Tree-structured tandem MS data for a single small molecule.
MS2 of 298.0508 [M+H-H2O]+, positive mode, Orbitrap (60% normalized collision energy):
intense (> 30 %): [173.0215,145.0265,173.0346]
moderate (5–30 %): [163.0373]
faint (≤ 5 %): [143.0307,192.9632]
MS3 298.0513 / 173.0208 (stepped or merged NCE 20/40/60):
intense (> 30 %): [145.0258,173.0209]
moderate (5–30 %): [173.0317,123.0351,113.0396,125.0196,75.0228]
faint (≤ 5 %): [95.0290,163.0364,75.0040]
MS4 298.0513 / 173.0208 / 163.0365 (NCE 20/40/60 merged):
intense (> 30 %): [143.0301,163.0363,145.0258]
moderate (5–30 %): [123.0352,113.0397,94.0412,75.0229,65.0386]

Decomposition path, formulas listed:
C14H11F3NOS+, minus C6H7NS gives C8H4F3O+
Q: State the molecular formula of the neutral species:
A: C14H12F3NO2S
Q: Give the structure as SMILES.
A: c1ccc(C(=O)NCC(O)c2cccs2)cc1C(F)(F)F
